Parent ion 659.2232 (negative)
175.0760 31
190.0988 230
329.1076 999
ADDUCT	[2M-H]-
NEUTRAL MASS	330.1150
FORMULA	C16H18N4O2S
FRAGMENTS	329.1076 C16H17N4O2S-, 190.0988 C10H12N3O-
GROUPS	amide, pyridine, thiophene, pyrazole
SMILES	Cc1nc2c(c(C)c1CC(=O)NCc1cccs1)c(=O)[nH]n2C
INSTRUMENT	Bruker timsTOF Pro 2
COLLISION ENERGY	40 eV
CCS	243.9
